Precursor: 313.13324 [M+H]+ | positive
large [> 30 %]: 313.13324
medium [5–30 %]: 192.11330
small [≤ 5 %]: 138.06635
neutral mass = 312.1256
formula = C13H20N4O3S
fragments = 192.11330 C10H14N3O+
rdbe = 6
smiles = COc1cc(N2CCC(NS(=O)(=O)C3CC3)CC2)ncn1
instrument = Orbitrap ID-X
collision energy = 20% (normalized)
